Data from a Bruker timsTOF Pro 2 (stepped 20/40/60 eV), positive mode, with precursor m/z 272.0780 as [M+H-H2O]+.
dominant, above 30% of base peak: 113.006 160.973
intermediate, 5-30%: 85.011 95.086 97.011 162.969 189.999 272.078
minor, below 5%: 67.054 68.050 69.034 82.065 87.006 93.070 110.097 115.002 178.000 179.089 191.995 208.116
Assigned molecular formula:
C12H19NO3S2
Can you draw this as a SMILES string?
Cc1ccc(S(=O)(=O)NCC2CCCCC2O)s1
Best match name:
N-[(2-hydroxycyclohexyl)methyl]-5-methylthiophene-2-sulfonamide
